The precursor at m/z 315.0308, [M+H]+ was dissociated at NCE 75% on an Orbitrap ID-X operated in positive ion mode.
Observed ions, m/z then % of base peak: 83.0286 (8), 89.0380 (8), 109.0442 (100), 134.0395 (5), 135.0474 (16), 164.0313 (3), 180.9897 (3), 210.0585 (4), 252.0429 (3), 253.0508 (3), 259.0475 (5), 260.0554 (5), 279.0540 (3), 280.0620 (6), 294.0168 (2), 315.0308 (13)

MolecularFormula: C14H7ClF4N2. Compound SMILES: c1(C(F)(F)F)cc(Cl)c2nc(-c3ccc(F)cc3)cn2c1.
